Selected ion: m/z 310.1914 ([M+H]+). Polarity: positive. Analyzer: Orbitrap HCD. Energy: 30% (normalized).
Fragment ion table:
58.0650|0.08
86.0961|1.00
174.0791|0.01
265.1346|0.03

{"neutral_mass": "309.1841", "precursor_ion": "C19H24N3O+", "fragments": "86.0961 C5H12N+, 58.0650 C3H8N+", "diagnostic_ions": "58.0650 = dimethyliminium", "formula": "C19H23N3O", "rdbe": "10", "class": "Benzopyrazoles / Indazoles", "groups": "tertiary amine, benzene ring, pyrazole", "smiles": "CN(C)CCCOc1nn(Cc2ccccc2)c2ccccc12", "name": "Benzydamine"}
